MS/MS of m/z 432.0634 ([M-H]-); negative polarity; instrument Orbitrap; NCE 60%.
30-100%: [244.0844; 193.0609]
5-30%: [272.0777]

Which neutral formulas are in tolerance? C19H17Cl2N5O3 (-0.4 ppm), C13H18ClF2N3O9 (+1.6 ppm), C11H17F2N5O9S (-1.9 ppm), C15H9F6N7O2 (-3.5 ppm); 141 CHNOPSFCl formulas within 5 ppm
Formula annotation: C19H17Cl2N5O3
Proposed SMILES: c1(=O)n(C)c(=O)c2c(nc(NCc3ccco3)n2Cc2ccc(Cl)cc2Cl)n1C
